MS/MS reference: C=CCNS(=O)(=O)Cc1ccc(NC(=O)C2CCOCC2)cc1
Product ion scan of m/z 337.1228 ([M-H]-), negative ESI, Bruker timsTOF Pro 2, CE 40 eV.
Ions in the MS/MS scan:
273.1604 | 9; 132.0455 | 2; 120.0129 | 100; 104.0507 | 6
CCS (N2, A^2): 206.4
